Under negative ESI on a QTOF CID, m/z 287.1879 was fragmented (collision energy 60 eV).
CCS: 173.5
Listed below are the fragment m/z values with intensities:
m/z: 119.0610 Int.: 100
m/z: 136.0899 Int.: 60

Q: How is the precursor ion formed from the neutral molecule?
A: [M-H]-
Q: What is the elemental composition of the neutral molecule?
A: C16H24N4O
Q: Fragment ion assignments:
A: 136.0899 C7H10N3-, 119.0610 C7H7N2-
Q: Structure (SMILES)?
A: C1CCc2cn[nH]c2C1NC(=O)NC1CC12CCCCC2
Q: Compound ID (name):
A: 3-{spiro[2.5]octan-1-yl}-1-(4,5,6,7-tetrahydro-1H-indazol-7-yl)urea
